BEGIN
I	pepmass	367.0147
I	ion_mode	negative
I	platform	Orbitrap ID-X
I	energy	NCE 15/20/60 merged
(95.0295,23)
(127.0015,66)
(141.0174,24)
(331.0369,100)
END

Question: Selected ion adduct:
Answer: [M+Cl]-
Question: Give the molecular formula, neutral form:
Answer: C16H13FN2OS2
Question: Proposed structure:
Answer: Cc1nc2cc(NC(=O)CSc3ccc(F)cc3)ccc2s1
